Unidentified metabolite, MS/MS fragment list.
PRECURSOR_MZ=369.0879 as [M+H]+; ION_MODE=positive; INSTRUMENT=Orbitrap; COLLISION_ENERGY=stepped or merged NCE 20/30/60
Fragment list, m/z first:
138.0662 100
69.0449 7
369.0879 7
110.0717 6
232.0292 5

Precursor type [M+H]+; M(neutral) = 369.0879 - 1.0073 = 368.0806 Da.
My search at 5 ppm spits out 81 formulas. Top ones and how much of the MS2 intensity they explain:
C16H18Cl2N4O2 -0.2 ppm, 100%
C15H18ClN4O3P +0.3 ppm, 100%
C15H12N8O2S +0.6 ppm, 100%
C10H15F2N6O5P -0.9 ppm, 100%
C9H18Cl2N10S -2.0 ppm, 100%
The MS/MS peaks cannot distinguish C16H18Cl2N4O2 from C15H12N8O2S. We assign C16H18Cl2N4O2 (-0.2 ppm error, RDBE 9).
Observed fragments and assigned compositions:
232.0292 C10H12Cl2NO+, loss of C6H7N3O
138.0662 C6H8N3O+, loss of C10H11Cl2NO
110.0717 C5H8N3+, loss of C11H11Cl2NO2
69.0449 C3H5N2+, loss of C13H14Cl2N2O2
Fragmentation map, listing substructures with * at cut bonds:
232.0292 *N1CCOC(c2ccc(Cl)c(Cl)c2)C1
138.0662 *C(=O)Nc1cc(C)nn1C
110.0717 *Nc1cc(C)nn1C
Result: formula C16H18Cl2N4O2, SMILES Cc1cc(NC(=O)N2CCOC(c3ccc(Cl)c(Cl)c3)C2)n(C)n1
